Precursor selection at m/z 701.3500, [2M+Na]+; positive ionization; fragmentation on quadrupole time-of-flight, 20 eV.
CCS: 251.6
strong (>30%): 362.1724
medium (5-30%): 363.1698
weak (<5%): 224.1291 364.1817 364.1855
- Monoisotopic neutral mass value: 339.1808
- Formula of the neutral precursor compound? C17H21N7O
- Which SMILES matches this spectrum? Cc1nc(C)n(CC2CCCN2Cc2nc(-c3ccccn3)no2)n1
